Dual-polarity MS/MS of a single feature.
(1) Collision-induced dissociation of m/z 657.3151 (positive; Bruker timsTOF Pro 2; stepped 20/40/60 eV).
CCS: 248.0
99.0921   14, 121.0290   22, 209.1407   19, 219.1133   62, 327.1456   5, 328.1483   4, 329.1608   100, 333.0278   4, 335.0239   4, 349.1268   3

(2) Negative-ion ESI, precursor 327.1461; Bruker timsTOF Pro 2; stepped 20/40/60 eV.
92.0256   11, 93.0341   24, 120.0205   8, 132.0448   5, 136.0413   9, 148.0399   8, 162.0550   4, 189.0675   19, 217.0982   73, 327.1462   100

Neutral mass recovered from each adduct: 328.1539 from 657.3151 as [2M+H]+; 328.1534 from 327.1461 as [M-H]-.
Which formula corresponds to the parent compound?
C17H20N4O3
Label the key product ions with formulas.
from the [M-H]- precursor, 217.0982 C12H13N2O2-; 189.0675 C10H9N2O2-; 136.0413 C7H6NO2-; 93.0341 C6H5O-; 92.0256 C4H2N3-
Give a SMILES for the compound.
O=C(c1ccc(O)cc1)N1CCN(Cc2nc(C3CC3)no2)CC1
Annotated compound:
4-{4-[(3-cyclopropyl-1,2,4-oxadiazol-5-yl)methyl]piperazine-1-carbonyl}phenol
